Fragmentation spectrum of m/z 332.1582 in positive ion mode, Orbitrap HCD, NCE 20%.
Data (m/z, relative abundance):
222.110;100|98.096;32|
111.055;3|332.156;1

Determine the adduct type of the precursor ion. [M+H]+. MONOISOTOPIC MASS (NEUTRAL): 331.1508. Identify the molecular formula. C15H20F3N3O2. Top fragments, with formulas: 222.110 C10H15F3NO+; 98.096 C6H12N+. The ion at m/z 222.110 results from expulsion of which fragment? C5H6N2O. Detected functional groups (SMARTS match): amide, piperidine, trifluoromethyl. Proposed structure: Cc1ccc(OCC2CCN(C(=O)CCC(F)(F)F)CC2)nn1.
